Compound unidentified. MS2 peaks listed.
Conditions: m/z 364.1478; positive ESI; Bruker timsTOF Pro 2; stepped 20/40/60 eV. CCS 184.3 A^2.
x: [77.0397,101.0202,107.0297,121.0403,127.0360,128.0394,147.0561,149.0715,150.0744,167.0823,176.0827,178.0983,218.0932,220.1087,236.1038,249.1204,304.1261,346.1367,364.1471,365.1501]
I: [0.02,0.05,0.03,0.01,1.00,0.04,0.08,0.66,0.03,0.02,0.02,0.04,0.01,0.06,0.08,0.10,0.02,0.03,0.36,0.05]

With [M+H]+ as the ion type, we get M = 364.1478 - 1.0073 = 363.1405.
How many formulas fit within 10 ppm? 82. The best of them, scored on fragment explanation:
C15H20F3N3O4 -0.2 ppm, 98%
C11H19F2N9OS +1.1 ppm, 98%
C16H24F2NO4P -1.6 ppm, 98%
C17H24ClF2NO3 -2.1 ppm, 98%
C18H19F2N3O3 +3.0 ppm, 98%
Candidates C18H19F2N3O3 and C15H20F3N3O4 share identical fragment coverage; final call C18H19F2N3O3 (+3.0 ppm, RDBE 10).
So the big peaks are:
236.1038 C11H14N3O3+, loss of C7H6F2
127.0360 C7H5F2+, loss of C11H15N3O3
Record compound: 3-{N-[(3,4-difluorophenyl)methyl]-1-(4,5,6,7-tetrahydro-1H-indazol-3-yl)formamido}propanoic acid [C18H19F2N3O3] O=C(O)CCN(Cc1ccc(F)c(F)c1)C(=O)c1n[nH]c2c1CCCC2
